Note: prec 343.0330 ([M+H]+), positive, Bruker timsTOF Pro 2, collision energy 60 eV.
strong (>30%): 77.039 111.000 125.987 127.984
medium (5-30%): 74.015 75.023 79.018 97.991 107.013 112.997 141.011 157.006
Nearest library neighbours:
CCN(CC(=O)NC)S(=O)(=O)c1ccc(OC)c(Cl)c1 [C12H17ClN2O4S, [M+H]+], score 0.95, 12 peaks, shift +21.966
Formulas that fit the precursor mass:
C9H7ClF4N6O2 (+0.6 ppm), C11H13ClF2N2O4S (+1.3 ppm), C22H11ClS (-3.7 ppm), C7H11F4N2O7P (+5.0 ppm); 143 CHNOPSFCl formulas within 10 ppm
Formula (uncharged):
C11H13ClF2N2O4S
Which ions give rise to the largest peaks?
111.000 C6H4Cl+, 77.039 C6H5+, 75.023 C6H3+, 74.015 C6H2+
Any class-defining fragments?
77.039 = phenyl
Report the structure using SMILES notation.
COc1ccc(S(=O)(=O)NCC(=O)NCC(F)F)cc1Cl
